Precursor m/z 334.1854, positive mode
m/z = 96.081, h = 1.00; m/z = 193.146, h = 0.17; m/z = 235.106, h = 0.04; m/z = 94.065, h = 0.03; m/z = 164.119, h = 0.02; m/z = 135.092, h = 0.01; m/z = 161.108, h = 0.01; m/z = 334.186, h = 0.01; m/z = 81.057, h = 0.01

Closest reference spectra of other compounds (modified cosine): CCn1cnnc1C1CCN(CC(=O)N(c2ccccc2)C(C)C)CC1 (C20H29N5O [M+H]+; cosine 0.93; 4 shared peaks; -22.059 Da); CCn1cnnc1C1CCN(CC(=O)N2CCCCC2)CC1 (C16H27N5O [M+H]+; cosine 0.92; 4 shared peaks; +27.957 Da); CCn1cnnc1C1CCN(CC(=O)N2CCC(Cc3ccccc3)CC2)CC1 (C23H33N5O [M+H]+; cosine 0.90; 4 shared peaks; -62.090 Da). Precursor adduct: [M+H]+. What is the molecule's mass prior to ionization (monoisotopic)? 333.1776. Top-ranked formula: C14H22F3N5O. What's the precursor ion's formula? C14H23F3N5O+. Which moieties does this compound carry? amide, tertiary amine, piperidine, trifluoromethyl. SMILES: C1(c2nncn2CC)CCN(CC(=O)N(C)CC(F)(F)F)CC1. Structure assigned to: 2-[4-(4-ethyl-4H-1,2,4-triazol-3-yl)piperidin-1-yl]-N-methyl-N-(2,2,2-trifluoroethyl)acetamide. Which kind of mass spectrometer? Bruker timsTOF Pro 2. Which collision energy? 40 eV. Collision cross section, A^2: 173.2.
